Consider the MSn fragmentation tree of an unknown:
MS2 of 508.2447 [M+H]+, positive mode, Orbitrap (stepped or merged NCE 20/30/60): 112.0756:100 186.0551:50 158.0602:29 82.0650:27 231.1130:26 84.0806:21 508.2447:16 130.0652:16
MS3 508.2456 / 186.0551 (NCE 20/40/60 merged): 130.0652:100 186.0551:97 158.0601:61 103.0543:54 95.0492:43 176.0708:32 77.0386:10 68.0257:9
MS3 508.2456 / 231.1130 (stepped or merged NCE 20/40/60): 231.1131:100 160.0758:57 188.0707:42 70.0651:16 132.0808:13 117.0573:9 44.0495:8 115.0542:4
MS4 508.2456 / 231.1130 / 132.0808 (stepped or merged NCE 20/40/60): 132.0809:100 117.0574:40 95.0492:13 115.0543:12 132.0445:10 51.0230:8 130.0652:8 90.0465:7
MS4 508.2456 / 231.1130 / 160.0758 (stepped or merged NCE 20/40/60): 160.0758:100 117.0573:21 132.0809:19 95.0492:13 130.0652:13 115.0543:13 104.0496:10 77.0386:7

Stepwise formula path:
C29H30N7O2+, minus C18H22N6 gives C11H8NO2+
C29H30N7O2+, minus C16H15N5 gives C13H15N2O2+, minus C4H5NO2 gives C9H10N+
C29H30N7O2+, minus C16H15N5 gives C13H15N2O2+, minus C3H5NO gives C10H10NO+
What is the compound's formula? C29H29N7O2
State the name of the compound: JNK-IN-8
Canonical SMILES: Cc1cc(NC(=O)c2cccc(NC(=O)C=CCN(C)C)c2)ccc1Nc1nccc(-c2cccnc2)n1
